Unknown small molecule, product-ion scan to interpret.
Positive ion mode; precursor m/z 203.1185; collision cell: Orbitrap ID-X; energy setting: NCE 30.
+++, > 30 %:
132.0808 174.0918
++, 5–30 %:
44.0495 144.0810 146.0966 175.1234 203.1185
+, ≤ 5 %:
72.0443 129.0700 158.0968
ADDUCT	[M+H]+
NEUTRAL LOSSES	CO (carbon monoxide) to 175.1234
FORMULA	C12H14N2O
NAME	L-Praziquanamine
SMILES	O=C1CNCC2c3ccccc3CCN12
